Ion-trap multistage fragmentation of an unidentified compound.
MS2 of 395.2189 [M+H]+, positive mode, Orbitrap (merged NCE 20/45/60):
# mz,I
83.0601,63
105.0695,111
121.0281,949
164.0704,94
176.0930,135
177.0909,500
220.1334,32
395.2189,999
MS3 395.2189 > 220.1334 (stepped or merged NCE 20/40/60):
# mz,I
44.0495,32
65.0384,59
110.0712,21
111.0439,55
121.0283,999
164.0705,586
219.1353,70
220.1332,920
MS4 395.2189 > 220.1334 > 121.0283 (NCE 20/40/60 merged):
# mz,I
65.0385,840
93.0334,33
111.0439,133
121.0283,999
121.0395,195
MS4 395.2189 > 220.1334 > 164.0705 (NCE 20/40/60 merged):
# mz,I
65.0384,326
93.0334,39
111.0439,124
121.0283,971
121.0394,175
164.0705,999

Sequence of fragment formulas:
C21H27N6O2+ -(C8H9N5)-> C13H18NO2+ -(C6H13N)-> C7H5O2+
C21H27N6O2+ -(C8H9N5)-> C13H18NO2+ -(C4H8)-> C9H10NO2+
Question: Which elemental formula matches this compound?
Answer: C21H26N6O2
Question: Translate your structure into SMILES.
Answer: c1(-n2ccnc2C)cc(NCCNC(=O)c2ccc(OCCCC)cc2)ncn1
